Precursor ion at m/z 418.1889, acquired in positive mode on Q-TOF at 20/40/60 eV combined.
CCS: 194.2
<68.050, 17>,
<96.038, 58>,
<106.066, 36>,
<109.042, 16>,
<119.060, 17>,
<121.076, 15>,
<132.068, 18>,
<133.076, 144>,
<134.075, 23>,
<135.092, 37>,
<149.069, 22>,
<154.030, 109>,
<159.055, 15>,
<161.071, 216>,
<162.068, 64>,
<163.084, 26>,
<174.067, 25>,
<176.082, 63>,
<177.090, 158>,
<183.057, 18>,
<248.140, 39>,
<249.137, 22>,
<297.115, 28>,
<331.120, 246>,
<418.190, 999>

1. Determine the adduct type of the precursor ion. [M+H]+
2. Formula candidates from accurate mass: C21H28N3O4P (-0.3 ppm), C20H24FN5O4 (+0.9 ppm), C26H28NO2P (-9.9 ppm); 116 CHNOPSFCl formulas within 10 ppm
3. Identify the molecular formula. C20H24FN5O4
4. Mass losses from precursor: C4H9NO (morpholine) to 331.120
5. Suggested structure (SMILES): O=C(c1c[nH]nc1C1CCCN(Cc2c(F)cccc2[N+](=O)[O-])C1)N1CCOCC1
6. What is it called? 4-(3-{1-[(2-fluoro-6-nitrophenyl)methyl]piperidin-3-yl}-1H-pyrazole-4-carbonyl)morpholine
